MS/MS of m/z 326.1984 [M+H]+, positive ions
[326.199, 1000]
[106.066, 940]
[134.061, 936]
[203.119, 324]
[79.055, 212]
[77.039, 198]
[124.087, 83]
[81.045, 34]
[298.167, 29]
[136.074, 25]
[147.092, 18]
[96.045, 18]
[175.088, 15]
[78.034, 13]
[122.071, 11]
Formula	C18H23N5O
Smiles	Cc1ccc(C(=O)N2CCC(N(C)Cc3ncccn3)C2)c(C)n1
Instrument	Bruker timsTOF Pro 2
Collision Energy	stepped 20/40/60 eV
Ccs	177.4
